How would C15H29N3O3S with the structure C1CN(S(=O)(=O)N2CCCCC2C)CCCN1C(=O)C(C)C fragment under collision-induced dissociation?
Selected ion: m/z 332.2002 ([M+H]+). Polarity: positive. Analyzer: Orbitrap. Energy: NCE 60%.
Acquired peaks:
x: [41.039, 43.054, 44.049, 55.054, 56.049, 70.065, 82.065, 83.085, 84.081, 97.076, 98.084, 98.096, 99.092, 100.112, 163.054]
abundance: [14, 15, 11, 11, 9, 7, 5, 7, 7, 3, 14, 8, 18, 100, 70]
assignment: ["C3H5+", "C3H7+", "C2H6N+", "C4H7+", "C3H6N+", "C4H8N+", "C5H8N+", "C6H11+", "C5H10N+", "C5H9N2+", "C5H10N2+", "C6H12N+", "C5H11N2+", "C6H14N+", "C5H11N2O2S+"]
